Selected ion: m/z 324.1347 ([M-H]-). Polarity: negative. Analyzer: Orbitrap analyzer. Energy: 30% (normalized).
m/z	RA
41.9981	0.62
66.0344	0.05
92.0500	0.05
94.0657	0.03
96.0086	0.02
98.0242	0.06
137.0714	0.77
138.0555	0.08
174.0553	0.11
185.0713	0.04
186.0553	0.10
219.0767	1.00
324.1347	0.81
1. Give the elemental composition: C18H19N3O3
2. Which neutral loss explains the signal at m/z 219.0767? C7H7N
3. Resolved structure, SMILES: O=C(Nc1onc2c1CCCC2)C1CC(=O)N(c2ccccc2)C1
